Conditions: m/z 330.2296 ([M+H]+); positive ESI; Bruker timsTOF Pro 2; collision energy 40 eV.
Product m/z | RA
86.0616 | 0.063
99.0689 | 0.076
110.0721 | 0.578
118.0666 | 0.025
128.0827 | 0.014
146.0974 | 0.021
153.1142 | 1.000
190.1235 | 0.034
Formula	C18H27N5O
Precursor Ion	C18H28N5O+
Fragments	190.1235 C12H16NO+; 153.1142 C7H13N4+; 110.0721 C5H8N3+; 86.0616 C4H8NO+
Smiles	CCc1nc(CN(C)CC2OCCN(C)C2c2ccccc2)n[nH]1
